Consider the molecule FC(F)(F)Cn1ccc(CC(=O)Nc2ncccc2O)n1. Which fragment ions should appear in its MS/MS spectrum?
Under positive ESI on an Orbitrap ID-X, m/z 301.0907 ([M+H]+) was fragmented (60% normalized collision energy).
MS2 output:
93.0443,5%[C5H5N2+] 110.0209,4% 111.0549,100%[C5H7N2O+] 112.0391,5% 163.0474,34%[C6H6F3N2+] 181.0581,16% 191.0423,5%[C7H6F3N2O+]
